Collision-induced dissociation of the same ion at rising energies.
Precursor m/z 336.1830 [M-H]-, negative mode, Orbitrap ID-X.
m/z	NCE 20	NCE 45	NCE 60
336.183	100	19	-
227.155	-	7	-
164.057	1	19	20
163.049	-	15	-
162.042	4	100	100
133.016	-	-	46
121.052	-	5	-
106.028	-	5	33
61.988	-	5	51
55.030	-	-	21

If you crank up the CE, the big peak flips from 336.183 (C19H22N5O-) to 162.042 (C6H4N5O-).
{"formula": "C19H23N5O", "smiles": "Cc1ccc(C2(CNc3nc4[nH]ncc4c(=O)[nH]3)CCCC2)c(C)c1"}
